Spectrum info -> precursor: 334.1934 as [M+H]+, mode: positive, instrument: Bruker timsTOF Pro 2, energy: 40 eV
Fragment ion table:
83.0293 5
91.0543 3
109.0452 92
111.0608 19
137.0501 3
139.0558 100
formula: C18H24FN3O2
smiles: COc1ccc(F)cc1CN1CCC(c2ccnn2CCO)CC1
